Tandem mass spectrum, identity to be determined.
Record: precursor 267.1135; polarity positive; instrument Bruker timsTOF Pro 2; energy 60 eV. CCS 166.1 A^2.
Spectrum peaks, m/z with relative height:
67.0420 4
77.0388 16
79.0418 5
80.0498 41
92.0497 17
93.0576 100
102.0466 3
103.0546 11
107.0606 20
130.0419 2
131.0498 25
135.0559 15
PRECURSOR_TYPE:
[M+H]+
Write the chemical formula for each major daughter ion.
135.0559 C7H7N2O+; 131.0498 C9H7O+; 107.0606 C6H7N2+; 103.0546 C8H7+; 93.0576 C6H7N+; 92.0497 C6H6N+; 80.0498 C5H6N+; 77.0388 C6H5+
Peak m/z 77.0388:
C6H5+
Which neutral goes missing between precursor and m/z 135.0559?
C9H8O
Can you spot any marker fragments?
77.0388 = phenyl
Neutral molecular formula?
C16H14N2O2
Q: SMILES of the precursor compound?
O=C(Cc1cc2ccccc2o1)NCc1ccncc1
What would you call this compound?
2-(1-benzofuran-2-yl)-N-[(pyridin-4-yl)methyl]acetamide
